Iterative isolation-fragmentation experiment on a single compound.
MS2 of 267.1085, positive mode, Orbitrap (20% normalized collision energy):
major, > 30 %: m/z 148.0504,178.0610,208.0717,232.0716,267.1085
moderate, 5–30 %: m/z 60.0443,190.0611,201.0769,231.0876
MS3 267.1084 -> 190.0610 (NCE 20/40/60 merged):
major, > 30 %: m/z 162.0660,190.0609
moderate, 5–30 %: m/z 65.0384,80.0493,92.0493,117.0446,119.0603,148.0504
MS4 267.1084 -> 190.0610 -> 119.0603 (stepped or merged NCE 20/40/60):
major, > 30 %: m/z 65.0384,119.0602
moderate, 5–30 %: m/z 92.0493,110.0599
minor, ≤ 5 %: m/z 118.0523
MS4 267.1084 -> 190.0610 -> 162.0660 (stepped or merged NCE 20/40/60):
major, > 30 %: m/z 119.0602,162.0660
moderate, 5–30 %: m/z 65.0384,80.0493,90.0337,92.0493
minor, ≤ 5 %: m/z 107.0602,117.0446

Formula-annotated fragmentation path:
C11H15N4O4+ -(C2H7NO2)-> C9H8N3O2+ -(CO)-> C8H8N3O+
Which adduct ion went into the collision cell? [M+H]+. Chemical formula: C11H14N4O4. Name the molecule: Forodesine. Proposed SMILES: O=c1nc[nH]c2c(C3NC(CO)C(O)C3O)c[nH]c12.
